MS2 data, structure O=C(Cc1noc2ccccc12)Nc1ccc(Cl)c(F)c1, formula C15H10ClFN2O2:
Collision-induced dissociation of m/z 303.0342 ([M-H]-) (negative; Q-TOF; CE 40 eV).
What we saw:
abundant (> 30 %): m/z 132.046
less abundant (5–30 %): m/z 102.035 118.030 131.037
low abundance (≤ 5 %): m/z 303.031
Collision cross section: 166.3
